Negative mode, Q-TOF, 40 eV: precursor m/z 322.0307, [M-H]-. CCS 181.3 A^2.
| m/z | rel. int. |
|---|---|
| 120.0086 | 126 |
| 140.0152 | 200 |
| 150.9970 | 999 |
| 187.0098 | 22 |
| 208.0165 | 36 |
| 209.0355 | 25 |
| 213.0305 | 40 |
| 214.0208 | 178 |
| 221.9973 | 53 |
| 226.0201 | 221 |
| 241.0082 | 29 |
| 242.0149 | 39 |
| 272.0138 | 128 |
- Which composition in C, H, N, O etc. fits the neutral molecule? C13H10FN3O4S
- What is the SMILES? O=C(Nc1nc2c(s1)COCC2)c1ccc([N+](=O)[O-])cc1F
